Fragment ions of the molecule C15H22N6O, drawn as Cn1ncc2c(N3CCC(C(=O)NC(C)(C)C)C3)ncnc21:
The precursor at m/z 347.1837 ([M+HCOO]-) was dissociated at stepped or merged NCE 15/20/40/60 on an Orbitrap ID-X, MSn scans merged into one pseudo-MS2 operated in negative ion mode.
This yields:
strong (>30%): 44.998
medium (5-30%): 140.108 [C8H14NO-] 148.063 [C6H6N5-] 301.178 [C15H21N6O-]
